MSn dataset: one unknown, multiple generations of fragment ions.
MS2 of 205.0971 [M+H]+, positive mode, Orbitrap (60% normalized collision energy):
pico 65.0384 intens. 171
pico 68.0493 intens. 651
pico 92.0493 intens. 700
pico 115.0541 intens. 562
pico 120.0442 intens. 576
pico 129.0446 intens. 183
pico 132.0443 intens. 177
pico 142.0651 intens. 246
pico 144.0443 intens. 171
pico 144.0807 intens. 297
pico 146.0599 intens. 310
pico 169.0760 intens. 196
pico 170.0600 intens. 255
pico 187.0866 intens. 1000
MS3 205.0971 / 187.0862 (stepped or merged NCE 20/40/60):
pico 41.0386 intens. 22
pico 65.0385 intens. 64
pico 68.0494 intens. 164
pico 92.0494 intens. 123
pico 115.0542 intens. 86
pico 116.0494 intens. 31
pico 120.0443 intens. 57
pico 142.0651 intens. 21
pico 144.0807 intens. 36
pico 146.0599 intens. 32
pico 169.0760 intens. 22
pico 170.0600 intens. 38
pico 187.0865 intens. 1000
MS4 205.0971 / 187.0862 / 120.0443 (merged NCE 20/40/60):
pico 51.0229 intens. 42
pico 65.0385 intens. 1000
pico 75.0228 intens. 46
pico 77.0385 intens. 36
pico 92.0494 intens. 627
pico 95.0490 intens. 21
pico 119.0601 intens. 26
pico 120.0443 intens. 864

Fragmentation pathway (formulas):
C11H13N2O2+, minus H2O gives C11H11N2O+
1. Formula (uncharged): C11H12N2O2
2. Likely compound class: Organoheterocyclic compounds > Diazanaphthalenes
3. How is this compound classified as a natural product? Alkaloids; Anthranilic acid alkaloids
4. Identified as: Pegamine
5. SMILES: c1ccc2c(O)nc(CCCO)nc2c1
